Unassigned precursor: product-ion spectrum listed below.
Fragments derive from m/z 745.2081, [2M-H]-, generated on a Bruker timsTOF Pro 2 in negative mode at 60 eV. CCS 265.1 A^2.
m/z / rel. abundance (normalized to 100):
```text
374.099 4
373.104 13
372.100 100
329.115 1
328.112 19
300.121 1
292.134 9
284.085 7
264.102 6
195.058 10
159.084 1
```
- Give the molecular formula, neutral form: C20H20ClNO4
- Resolved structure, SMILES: OC(=O)c1ccc(CNC(=O)C2(c3ccccc3Cl)CCOCC2)cc1
